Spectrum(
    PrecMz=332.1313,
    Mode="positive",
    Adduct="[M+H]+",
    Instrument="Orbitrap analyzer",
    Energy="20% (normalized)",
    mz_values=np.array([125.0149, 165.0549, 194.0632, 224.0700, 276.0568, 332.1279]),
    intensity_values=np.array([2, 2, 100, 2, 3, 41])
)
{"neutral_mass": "331.1242", "formula": "C18H21NO3S", "groups": "ketone, methoxy, benzene ring, thiophene", "smiles": "COc1cccc(C(=O)c2c(N)sc3c2CCC(C)C3)c1OC"}
